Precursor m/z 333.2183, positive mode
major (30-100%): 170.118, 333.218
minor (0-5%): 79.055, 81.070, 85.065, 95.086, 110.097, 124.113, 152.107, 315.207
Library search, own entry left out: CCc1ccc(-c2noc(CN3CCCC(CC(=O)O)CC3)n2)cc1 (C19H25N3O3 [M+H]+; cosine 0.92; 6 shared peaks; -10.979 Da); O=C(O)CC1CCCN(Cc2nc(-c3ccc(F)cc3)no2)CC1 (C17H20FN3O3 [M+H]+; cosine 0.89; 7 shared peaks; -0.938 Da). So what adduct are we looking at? [M+H]+. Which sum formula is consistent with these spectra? C19H28N2O3. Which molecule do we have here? 2-[1-({[2-(2-methylphenyl)ethyl]carbamoyl}methyl)azepan-4-yl]acetic acid. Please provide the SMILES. Cc1ccccc1CCNC(=O)CN1CCCC(CC(=O)O)CC1. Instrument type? Bruker timsTOF Pro 2. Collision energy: stepped 20/40/60 eV. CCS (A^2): 182.1.
